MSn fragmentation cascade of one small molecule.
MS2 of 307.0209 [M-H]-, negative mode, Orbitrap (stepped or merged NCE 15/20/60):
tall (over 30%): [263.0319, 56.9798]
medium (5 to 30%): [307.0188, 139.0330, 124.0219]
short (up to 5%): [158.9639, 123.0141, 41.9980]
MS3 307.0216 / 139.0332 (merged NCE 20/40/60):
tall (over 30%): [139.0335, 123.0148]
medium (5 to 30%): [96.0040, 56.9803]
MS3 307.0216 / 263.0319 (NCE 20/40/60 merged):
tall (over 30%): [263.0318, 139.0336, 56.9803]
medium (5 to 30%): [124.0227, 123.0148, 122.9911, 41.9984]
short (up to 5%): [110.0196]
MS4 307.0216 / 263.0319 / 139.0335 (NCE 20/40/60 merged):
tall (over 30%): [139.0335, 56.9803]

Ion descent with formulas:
C13H11N2O3S2-, minus C7H4O3S gives C6H7N2S-
C13H11N2O3S2-, minus CO2 gives C12H11N2OS2-, minus C6H4OS gives C6H7N2S-
{"formula": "C13H12N2O3S2", "smiles": "CC(=NNC(=O)Cc1cccs1)c1ccc(C(=O)O)s1"}
